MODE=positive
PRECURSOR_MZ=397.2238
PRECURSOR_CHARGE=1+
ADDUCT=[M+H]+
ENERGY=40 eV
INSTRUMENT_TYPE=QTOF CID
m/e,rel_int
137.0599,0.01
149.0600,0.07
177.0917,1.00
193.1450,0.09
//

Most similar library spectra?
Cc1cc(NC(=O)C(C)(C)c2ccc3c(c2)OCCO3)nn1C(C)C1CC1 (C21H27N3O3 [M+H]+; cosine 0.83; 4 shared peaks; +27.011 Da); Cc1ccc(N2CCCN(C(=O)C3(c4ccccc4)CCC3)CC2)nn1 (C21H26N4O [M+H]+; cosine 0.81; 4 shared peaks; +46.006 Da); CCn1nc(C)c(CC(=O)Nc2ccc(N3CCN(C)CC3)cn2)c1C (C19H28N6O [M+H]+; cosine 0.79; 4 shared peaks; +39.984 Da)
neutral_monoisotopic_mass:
396.2161
Formulas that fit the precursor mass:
C22H28N4O3 (+1.0 ppm), C19H29FN4O4 (-1.9 ppm), C22H36O2S2 (+2.1 ppm), C20H33N2O4P (-3.2 ppm), C12H32N10OS2 (-9.3 ppm); 62 CHNOPSFCl formulas within 10 ppm
Formula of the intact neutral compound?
C22H28N4O3
What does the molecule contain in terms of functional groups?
amide; benzene ring; piperidine
Inferred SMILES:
C(C)(C)(C(=O)N1CCCC(c2n[nH]c(C3CC3)n2)C1)c1ccc2c(c1)OCCO2
